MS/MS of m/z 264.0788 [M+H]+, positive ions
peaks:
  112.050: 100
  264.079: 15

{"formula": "C9H11F2N3O4", "rdbe": "5", "class": "Pyrimidine 2-deoxyribonucleosides", "smiles": "Nc1ccn(C2OC(CO)C(O)C2(F)F)c(=O)n1", "name": "gemcitabine", "instrument": "Orbitrap ID-X", "collision_energy": "20% (normalized)"}
